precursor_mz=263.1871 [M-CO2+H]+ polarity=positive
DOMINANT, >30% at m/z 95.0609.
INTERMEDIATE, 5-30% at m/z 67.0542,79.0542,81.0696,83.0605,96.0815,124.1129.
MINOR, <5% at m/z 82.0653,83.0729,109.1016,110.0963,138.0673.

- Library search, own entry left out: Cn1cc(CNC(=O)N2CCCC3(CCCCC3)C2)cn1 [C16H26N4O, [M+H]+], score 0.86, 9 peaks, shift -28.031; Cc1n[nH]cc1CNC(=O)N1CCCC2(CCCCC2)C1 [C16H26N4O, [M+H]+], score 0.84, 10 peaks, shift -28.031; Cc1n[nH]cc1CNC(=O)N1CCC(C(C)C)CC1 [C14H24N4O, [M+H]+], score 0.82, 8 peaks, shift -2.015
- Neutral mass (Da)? 306.1692
- Predicted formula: C15H22N4O3
- Identify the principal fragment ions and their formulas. 96.0815 C6H10N+, 95.0609 C5H7N2+, 83.0605 C4H7N2+, 79.0542 C6H7+, 67.0542 C5H7+
- If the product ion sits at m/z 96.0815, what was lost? C8H13N3O
- Identify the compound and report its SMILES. C(=O)(NC1CC(N(CC(=O)O)CC2CC2)C1)c1ccnn1C
- Instrument: Bruker timsTOF Pro 2
- CE: 60 eV
- Collision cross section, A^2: 170.9
